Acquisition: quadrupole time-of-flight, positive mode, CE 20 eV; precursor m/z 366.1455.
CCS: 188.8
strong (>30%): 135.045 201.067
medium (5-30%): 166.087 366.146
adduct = [M+H]+
formula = C20H19N3O4
fragments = 201.067 C11H9N2O2+, 166.087 C9H12NO2+, 135.045 C8H7O2+
smiles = c1(=O)[nH]c(CCC(=O)N(C)Cc2ccc3c(c2)OCO3)nc2ccccc12
